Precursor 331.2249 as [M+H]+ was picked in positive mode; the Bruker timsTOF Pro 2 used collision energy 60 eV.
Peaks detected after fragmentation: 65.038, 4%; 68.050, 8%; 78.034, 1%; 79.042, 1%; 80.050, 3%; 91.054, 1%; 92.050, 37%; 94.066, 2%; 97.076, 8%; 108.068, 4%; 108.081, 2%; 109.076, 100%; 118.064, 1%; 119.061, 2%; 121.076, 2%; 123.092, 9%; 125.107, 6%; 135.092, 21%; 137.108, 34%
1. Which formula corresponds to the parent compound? C17H26N6O
2. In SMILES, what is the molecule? CCn1nc(C)c(CNC(=O)NCc2cccnc2N(C)C)c1C
